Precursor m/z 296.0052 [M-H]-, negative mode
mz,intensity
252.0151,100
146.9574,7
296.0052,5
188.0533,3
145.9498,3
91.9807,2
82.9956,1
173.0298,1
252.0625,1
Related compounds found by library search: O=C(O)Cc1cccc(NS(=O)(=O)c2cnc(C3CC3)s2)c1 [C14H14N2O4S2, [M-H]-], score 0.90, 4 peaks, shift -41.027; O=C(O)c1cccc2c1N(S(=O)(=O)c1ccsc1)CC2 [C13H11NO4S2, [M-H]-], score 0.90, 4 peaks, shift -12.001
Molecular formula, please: C12H11NO4S2
Fragment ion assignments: 252.0151 C11H10NO2S2-, 146.9574 C4H3O2S2-
In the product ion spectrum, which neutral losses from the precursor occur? CO2 (carbon dioxide) to 252.0151
Annotated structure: CN(c1ccccc1)S(=O)(=O)c1csc(C(=O)O)c1
Instrument: Orbitrap ID-X
Which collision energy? 20% (normalized)
